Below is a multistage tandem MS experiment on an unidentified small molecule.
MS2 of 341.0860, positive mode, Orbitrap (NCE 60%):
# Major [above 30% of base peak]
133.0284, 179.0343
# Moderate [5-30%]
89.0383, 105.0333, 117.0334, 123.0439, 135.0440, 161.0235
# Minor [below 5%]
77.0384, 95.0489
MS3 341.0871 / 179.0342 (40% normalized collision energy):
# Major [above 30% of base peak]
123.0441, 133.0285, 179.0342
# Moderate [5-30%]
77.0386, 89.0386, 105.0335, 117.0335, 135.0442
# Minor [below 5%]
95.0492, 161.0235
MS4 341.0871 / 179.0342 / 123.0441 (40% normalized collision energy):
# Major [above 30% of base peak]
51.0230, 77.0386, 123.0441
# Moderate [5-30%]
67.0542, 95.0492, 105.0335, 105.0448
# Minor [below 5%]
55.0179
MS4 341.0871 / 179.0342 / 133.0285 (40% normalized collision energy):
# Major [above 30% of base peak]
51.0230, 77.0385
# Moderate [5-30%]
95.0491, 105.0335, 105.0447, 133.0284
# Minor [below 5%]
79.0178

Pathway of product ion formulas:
C15H17O9+, minus C6H10O5 gives C9H7O4+, minus C2O2 gives C7H7O2+
C15H17O9+, minus C6H10O5 gives C9H7O4+, minus CH2O2 gives C8H5O2+
{"adduct": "[M+H]+", "formula": "C15H16O9", "smiles": "O=c1ccc2ccc(O)c(OC3OC(CO)C(O)C(O)C3O)c2o1", "name": "Daphnetin-8-glucoside", "main_genus": "Daphne"}
